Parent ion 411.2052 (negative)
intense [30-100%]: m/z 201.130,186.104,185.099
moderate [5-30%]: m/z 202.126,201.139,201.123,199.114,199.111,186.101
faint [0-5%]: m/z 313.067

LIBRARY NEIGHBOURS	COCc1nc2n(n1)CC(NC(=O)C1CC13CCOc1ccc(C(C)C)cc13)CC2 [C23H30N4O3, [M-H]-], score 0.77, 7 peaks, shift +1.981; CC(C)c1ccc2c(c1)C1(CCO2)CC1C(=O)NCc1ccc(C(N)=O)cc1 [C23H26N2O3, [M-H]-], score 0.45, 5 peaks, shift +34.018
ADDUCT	[M+HCOO]-
NEUTRAL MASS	366.2056
CANDIDATE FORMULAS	C15H28F2N4O4 (-2.4 ppm), C21H26N4O2 (+3.9 ppm), C18H36ClO3P (-5.6 ppm), C16H26F4N4O (+7.4 ppm); 40 CHNOPSFCl formulas within 10 ppm
FORMULA	C21H26N4O2
FRAGMENTS	201.130 C14H17O-; 199.114 C14H15O-; 185.099 C13H13O-
SMILES	CC(C)c1ccc2c(c1)C1(CCO2)CC1C(=O)NC1CCc2ncnn2C1
INSTRUMENT	Bruker timsTOF Pro 2
COLLISION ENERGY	60 eV
CCS	205.0
